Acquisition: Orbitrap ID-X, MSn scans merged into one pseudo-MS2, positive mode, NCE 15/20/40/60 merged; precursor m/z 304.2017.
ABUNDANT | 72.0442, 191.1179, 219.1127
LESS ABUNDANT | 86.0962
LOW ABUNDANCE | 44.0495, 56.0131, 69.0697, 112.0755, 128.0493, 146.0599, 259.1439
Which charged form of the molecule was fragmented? [M+H]+
Provide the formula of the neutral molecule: C17H25N3O2
What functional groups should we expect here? amide, urea, benzene ring, piperidine
SMILES: CN(C)C(=O)NC(Cc1ccccc1)C(=O)N1CCCCC1
